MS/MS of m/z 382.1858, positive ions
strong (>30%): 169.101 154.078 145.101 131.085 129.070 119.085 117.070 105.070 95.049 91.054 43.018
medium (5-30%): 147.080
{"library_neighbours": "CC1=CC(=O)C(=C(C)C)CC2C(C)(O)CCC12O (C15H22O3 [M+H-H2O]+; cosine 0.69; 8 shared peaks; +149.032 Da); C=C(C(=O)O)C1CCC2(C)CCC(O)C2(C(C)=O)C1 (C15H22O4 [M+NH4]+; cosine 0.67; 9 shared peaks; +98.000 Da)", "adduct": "[M+NH4]+", "formula": "C19H24O7", "class": "Terpene lactones", "smiles": "C=C(C)C(=O)OC1CC(C)(O)C(=O)CC(O)C(C)=CC2OC(=O)C(=C)C21", "instrument": "Orbitrap ID-X", "collision_energy": "NCE 60"}
